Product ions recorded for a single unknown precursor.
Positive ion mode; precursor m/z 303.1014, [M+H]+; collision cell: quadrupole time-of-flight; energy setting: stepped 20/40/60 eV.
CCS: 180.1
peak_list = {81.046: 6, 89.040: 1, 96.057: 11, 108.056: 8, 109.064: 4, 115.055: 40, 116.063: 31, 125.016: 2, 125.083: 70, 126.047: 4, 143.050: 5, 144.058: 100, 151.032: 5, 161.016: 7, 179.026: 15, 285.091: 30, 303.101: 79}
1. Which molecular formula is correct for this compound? C15H15ClN4O
2. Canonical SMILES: Nc1ccnc(CNC(=O)C2CC2c2cccc(Cl)c2)n1
3. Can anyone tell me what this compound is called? N-[(4-aminopyrimidin-2-yl)methyl]-2-(3-chlorophenyl)cyclopropane-1-carboxamide
